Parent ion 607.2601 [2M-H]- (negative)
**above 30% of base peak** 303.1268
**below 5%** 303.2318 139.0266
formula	C15H17FN4O2
precursor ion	C30H33F2N8O4-
smiles	O=C(NCc1n[nH]c(=O)[nH]1)C1(c2ccc(F)cc2)CCCC1
instrument	Bruker timsTOF Pro 2
collision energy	40 eV
ccs	234.7
